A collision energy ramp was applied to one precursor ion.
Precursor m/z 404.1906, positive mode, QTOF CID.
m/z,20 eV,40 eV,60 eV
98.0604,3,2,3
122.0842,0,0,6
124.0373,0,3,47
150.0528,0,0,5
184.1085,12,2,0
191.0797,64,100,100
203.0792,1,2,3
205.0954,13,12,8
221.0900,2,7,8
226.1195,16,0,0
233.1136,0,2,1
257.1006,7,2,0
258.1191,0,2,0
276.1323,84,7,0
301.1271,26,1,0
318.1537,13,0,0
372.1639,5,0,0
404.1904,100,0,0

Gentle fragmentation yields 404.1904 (C17H25F3N5O3+) as the main ion, while stronger fragmentation makes 191.0797 (C8H10F3N2+) the main ion.
adduct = [M+H]+
formula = C17H24F3N5O3
smiles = O(C)CCc1nc(CN2CCOCC2c2c(C)nn(CC(F)(F)F)c2C)no1
